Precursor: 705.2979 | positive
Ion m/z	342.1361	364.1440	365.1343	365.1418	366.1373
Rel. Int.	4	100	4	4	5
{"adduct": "[2M+Na]+", "neutral_mass": "341.1540", "formula": "C19H20FN3O2", "instrument": "Bruker timsTOF Pro 2", "collision_energy": "stepped 20/40/60 eV"}
